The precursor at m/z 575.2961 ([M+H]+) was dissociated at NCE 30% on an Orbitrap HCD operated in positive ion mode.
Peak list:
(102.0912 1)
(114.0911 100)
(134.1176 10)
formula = C30H42N2O9
class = Benzenoids > Benzene and substituted derivatives > Benzophenones
smiles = CCc1c(O)cc(O)c(C(=O)c2ccc(OCCN3CCOCC3)c(OC)c2)c1CC(=O)N(CCOC)CCOC
